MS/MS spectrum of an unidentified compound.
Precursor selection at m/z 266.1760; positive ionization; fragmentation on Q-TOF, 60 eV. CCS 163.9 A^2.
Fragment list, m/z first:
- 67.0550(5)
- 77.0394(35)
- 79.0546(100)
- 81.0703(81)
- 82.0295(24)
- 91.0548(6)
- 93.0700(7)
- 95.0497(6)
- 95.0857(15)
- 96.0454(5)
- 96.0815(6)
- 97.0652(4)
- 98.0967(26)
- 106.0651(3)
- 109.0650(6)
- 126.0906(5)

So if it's [M+H]+, the molecule itself is 266.1760 - 1.0073 = 265.1687 Da.
Of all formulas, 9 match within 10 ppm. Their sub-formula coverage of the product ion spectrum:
C8H23N7OS +0.9 ppm, 43%
C15H23NO3 +3.5 ppm, 100%
C13H20FN5 -5.8 ppm, 87%
C8H20FN7O2 +9.3 ppm, 65%
Alternative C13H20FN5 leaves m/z 82.0295 unexplained; C15H23NO3 annotates it as C4H4NO+.
Going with C15H23NO3 here - most fragments fit it, +3.5 ppm off, RDBE 5.
Candidate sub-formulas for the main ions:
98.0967 C6H12N+, loss of C9H12O3
96.0815 C6H10N+, loss of C9H14O3
95.0857 C7H11+, loss of C8H13NO3
95.0497 C6H7O+, loss of C9H17NO2
93.0700 C7H9+, loss of C8H15NO3
82.0295 C4H4NO+, loss of C11H20O2
81.0703 C6H9+, loss of C9H15NO3
79.0546 C6H7+, loss of C9H17NO3
77.0394 C6H5+, loss of C9H19NO3
Fragment-to-structure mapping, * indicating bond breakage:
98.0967 *C1CCC(C)N(*)C1
96.0815 *C1CCC(C)N(*)C1
95.0857 *CC1=CCCCC1
93.0700 *CC1=CCCCC1
Verdict: CC1CCC(C(=O)O)CN1C(=O)CC1=CCCCC1 (formula C15H23NO3).
